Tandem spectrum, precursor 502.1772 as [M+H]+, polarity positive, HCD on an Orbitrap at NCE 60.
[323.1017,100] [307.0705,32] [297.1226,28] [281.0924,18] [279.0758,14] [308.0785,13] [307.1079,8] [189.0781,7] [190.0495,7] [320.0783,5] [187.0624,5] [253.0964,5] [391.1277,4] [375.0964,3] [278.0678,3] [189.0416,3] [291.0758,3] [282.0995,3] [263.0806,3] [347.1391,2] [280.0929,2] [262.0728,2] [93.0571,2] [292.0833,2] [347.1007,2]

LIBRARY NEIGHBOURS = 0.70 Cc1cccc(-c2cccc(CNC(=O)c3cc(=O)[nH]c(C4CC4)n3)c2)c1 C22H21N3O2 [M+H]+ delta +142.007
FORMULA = C28H24FN3O5
SMILES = C1CC1(C(=O)Nc1ccc(F)cc1)C(=O)Nc1ccc(Oc2ccnc3cc(OC)c(OC)cc23)cc1
NAME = Cabozantinib
